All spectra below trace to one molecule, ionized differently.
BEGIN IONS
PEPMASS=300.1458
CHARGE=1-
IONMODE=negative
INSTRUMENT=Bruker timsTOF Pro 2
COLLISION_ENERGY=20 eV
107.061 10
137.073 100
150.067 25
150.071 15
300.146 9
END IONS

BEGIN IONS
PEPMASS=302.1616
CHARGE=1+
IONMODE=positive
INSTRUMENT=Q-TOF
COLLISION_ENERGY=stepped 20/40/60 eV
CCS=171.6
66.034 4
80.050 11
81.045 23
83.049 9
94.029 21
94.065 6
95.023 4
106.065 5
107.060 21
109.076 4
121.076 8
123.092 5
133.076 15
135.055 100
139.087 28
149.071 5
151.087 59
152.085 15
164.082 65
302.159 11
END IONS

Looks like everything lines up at 301.1531 from 300.1458 as [M-H]-; 301.1543 from 302.1616 as [M+H]+ neutral.
Q: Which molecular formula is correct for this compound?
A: C15H19N5O2
Q: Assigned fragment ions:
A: from the [M-H]- precursor, 150.067 C7H8N3O-, 137.073 C7H9N2O-, 107.061 C6H7N2-
Q: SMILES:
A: Cc1ncc(C(=O)NCC2CCOC2c2cn[nH]c2)c(C)n1
